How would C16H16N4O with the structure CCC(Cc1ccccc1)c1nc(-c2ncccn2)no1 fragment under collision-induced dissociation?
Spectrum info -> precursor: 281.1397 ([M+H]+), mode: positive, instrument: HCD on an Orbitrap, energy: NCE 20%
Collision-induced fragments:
281.1399,100% 133.1007,7% 121.0505,3% 91.0538,52%
